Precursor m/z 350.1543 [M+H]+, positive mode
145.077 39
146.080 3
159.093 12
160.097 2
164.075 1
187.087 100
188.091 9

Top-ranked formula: C17H23N3O3S. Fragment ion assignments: 187.087 C11H11N2O+, 159.093 C10H11N2+, 145.077 C9H9N2+. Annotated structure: Cc1cccc2[nH]c(CCC(=O)N(CCS(C)(=O)=O)C3CC3)nc12. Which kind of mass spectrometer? Bruker timsTOF Pro 2. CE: 40 eV. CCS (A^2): 176.4.
